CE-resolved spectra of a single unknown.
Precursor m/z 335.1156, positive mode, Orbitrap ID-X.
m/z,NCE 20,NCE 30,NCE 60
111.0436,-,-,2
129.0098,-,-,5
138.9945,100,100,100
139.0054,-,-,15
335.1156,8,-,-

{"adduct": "[M+H]+", "formula": "C17H19ClN2O3", "smiles": "CC12CCC(C(=O)N(NC(=O)c3ccccc3Cl)C1=O)C2(C)C"}
